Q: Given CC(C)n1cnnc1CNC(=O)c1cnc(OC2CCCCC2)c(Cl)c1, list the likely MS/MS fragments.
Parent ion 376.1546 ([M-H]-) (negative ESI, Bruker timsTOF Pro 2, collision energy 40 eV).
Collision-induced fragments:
TALL: 127.9906; 253.0756; 334.1090. MEDIUM: 83.0617; 95.0361; 98.0357; 123.0308; 154.9771; 170.9958; 250.0138; 252.0298; 258.0994; 376.1545. SHORT: 97.0656; 126.9825; 210.0687.
Collision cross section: 201.7
